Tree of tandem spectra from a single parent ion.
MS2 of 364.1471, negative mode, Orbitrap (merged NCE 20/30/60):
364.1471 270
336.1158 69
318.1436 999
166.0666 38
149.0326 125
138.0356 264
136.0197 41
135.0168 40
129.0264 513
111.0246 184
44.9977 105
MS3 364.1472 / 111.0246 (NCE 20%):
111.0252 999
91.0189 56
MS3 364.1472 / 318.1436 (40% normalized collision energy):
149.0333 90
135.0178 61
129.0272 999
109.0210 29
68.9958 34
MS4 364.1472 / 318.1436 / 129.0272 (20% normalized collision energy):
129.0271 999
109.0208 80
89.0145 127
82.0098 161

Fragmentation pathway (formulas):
C21H19FN3O2-, minus C15H15N3O gives C6H4FO-
C21H19FN3O2-, minus CH2O2 gives C20H17FN3-
{"adduct": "[M-H]-", "formula": "C21H20FN3O2", "smiles": "c1c(F)ccc2c1C(NC(=O)Cn1cc(-c3ccccc3)c(C)n1)CCO2"}
